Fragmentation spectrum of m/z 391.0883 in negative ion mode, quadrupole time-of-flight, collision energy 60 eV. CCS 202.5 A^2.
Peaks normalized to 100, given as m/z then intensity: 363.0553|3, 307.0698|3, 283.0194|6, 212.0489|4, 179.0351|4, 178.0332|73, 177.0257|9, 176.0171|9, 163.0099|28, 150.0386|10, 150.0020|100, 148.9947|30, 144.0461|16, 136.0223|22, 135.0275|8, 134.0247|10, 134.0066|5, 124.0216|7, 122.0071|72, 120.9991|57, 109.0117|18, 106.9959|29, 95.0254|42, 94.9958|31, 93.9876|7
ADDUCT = [M-H]-
FORMULA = C20H16N4O3S
SMILES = O=C1CCSc2ccc(C(=O)Nc3cccc(Oc4cnccn4)c3)cc2N1
